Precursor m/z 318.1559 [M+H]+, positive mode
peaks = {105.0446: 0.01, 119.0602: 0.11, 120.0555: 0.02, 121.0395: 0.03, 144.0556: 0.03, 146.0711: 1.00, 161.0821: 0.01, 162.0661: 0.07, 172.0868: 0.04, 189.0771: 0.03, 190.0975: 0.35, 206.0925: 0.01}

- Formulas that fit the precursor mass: C15H19N5O3 (-0.5 ppm), C15H27NO2S2 (+1.0 ppm), C8H25ClN7O2P (-3.0 ppm), C12H20FN5O4 (-4.1 ppm); 16 CHNOPSFCl formulas within 5 ppm
- Formula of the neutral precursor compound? C15H19N5O3
- Determine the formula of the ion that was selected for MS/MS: C15H20N5O3+
- Which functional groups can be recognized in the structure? amide, pyridine, morpholine
- Compound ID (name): 3-[2-(MORPHOLIN-4-YL)PYRIDIN-4-YL]-N-(PROPAN-2-YL)-1,2,4-OXADIAZOLE-5-CARBOXAMIDE
- Give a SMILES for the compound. CC(C)NC(=O)c1nc(-c2ccnc(N3CCOCC3)c2)no1
- Instrument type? Orbitrap ID-X
- CE: NCE 60%
